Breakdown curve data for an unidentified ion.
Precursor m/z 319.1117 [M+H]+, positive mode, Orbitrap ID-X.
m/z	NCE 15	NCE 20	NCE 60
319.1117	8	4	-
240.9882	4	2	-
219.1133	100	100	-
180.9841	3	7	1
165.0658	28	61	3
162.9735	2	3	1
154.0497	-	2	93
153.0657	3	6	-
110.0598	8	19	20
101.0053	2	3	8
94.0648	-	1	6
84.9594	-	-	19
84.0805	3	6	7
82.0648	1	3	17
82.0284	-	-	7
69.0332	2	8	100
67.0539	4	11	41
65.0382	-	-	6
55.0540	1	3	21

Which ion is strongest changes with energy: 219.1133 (C12H15N2O2+) at the low end, 69.0332 (C4H5O+) at the high end.
Give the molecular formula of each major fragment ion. 219.1133 C12H15N2O2+, 165.0658 C8H9N2O2+, 110.0598 C6H8NO+, 82.0648 C5H8N+, 69.0332 C4H5O+, 67.0539 C5H7+, 55.0540 C4H7+. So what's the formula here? C16H18N2O3S. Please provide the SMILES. N1(C(=O)c2cc(C3CC3)on2)CCC(Oc2ccsc2)CC1.
